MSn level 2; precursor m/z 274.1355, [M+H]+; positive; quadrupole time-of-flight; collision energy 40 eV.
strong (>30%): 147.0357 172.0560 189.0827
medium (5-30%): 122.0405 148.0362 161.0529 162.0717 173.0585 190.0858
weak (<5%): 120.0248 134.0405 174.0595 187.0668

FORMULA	C15H16FN3O
SMILES	C1(C(=O)NC2CC2)CCCN1c1ccc(F)cc1C#N
